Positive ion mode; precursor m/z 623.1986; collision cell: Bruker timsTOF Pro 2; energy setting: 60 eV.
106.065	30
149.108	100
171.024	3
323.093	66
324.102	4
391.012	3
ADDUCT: [2M+Na]+
FORMULA: C15H16N4OS
FRAGMENTS: 323.093 C15H16N4NaOS+, 149.108 C9H13N2+, 106.065 C7H8N+
RDBE: 10
SMILES: n1ccccc1C(C)N(C)Cc1nnc(-c2cccs2)o1
